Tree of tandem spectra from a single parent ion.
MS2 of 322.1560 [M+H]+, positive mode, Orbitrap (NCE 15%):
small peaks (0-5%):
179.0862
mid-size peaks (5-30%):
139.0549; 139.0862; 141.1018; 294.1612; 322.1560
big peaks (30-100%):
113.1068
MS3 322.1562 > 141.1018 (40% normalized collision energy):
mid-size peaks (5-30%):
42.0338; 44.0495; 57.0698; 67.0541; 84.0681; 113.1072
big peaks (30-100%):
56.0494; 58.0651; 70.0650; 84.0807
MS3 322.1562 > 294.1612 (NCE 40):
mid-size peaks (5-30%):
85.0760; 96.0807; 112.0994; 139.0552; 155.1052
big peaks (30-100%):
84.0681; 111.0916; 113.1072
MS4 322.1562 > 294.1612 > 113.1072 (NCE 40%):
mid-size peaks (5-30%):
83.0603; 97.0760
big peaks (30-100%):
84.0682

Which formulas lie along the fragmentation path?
C16H21FN3O3+ -(C9H8FNO2)-> C7H13N2O+
C16H21FN3O3+ -(CO)-> C15H21FN3O2+ -(C9H8FNO2)-> C6H13N2+
State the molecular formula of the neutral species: C16H20FN3O3
Tentative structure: COc1cc(F)cc(CNC(=O)N2CCN(C3CC3)C(=O)C2)c1
Identify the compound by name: 4-cyclopropyl-N-[(3-fluoro-5-methoxyphenyl)methyl]-3-oxopiperazine-1-carboxamide
